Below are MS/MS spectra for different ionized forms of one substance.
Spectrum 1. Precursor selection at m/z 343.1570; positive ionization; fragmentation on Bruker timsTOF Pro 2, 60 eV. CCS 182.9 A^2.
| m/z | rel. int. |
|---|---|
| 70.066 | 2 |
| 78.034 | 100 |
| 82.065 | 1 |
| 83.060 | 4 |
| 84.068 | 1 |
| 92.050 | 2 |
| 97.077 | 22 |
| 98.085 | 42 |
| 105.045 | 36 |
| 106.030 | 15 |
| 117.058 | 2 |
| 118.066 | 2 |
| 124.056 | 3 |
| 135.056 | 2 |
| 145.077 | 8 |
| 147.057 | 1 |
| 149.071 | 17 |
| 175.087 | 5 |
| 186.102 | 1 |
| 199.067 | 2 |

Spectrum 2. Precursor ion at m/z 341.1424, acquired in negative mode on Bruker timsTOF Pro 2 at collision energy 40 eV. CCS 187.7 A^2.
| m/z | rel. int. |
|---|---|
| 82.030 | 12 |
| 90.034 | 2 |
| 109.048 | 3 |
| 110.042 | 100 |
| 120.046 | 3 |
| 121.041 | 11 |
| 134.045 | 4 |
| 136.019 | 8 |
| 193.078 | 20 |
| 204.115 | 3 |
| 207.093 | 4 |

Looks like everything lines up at 342.1497 from 343.1570 as [M+H]+; 342.1497 from 341.1424 as [M-H]- neutral.
{"formula": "C18H19FN4O2", "fragments": "from the [M+H]+ precursor, 149.071 C8H9N2O+; 145.077 C9H9N2+; 98.085 C5H10N2+; 97.077 C5H9N2+; 78.034 C5H4N+", "smiles": "O=C(CN1CCN(C(=O)c2ccccn2)CC1)Nc1ccc(F)cc1"}
